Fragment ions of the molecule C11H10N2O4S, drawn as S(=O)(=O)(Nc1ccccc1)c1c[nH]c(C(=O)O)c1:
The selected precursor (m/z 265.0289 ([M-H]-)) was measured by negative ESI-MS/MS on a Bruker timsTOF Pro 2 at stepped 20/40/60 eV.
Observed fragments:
66.035 5 C4H4N-
81.022 14 C4H3NO-
90.035 2 C6H4N-
91.043 34 C6H5N-
92.050 16 C6H6N-
109.017 2 C5H3NO2-
116.051 2
117.046 12
128.989 33 C4H3NO2S-
155.005 33 C6H5NO2S-
157.077 19
172.979 2
221.039 100 C10H9N2O2S-
265.029 27 C11H9N2O4S-
CCS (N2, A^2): 152.2
